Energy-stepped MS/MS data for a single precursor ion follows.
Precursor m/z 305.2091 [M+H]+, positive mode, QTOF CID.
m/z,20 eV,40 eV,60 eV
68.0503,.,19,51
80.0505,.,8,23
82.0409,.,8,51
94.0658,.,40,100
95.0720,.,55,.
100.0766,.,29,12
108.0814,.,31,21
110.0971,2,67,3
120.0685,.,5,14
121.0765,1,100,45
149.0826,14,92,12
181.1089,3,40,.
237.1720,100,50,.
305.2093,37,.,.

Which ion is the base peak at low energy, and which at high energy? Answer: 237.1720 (C12H21N4O+) and 94.0658 (C6H8N+), respectively.
FRAGMENTS: 237.1720 C12H21N4O+, 181.1089 C8H13N4O+, 149.0826 C7H9N4+, 121.0765 C7H9N2+, 120.0685 C7H8N2+, 100.0766 C5H10NO+, 95.0720 C6H9N+, 94.0658 C6H8N+
FORMULA: C15H24N6O
NAME: 1-tert-butyl-4-{[(4R)-2-(1H-imidazol-2-yl)-4-methoxypyrrolidin-1-yl]methyl}-1H-1,2,3-triazole
SMILES: c1c[nH]c(C2CC(OC)CN2Cc2cn(C(C)(C)C)nn2)n1
